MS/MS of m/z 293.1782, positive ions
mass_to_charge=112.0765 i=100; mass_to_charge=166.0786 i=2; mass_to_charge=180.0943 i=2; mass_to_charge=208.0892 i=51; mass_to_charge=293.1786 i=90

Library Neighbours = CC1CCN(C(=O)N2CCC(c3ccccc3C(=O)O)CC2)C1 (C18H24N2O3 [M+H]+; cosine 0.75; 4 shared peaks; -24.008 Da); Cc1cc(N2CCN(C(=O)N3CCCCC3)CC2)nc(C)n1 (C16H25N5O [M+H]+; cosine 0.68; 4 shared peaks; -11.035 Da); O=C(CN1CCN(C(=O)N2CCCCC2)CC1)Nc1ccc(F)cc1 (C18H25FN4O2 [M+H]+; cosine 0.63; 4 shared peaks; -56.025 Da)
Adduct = [M+H]+
Formula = C15H21FN4O
Fragments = 208.0892 C10H11FN3O+, 112.0765 C6H10NO+
Neutral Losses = C5H11N (piperidine) to 208.0892
Smiles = O=C(N1CCCCC1)N1CCN(c2ncccc2F)CC1
Name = 1-(3-fluoropyridin-2-yl)-4-(piperidine-1-carbonyl)piperazine
Instrument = Bruker timsTOF Pro 2
Collision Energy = 20 eV
Ccs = 161.2
